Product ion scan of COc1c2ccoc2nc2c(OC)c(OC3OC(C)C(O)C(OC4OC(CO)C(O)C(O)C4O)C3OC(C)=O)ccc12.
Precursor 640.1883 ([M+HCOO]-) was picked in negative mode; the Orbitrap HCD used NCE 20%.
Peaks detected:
Product m/z;Rel. Int.;annotation
59.014;43;C2H3O2-
145.051;26;C6H9O4-
244.061;999;C13H10NO4-
289.092;49;C12H17O8-
307.102;114;
349.112;108;
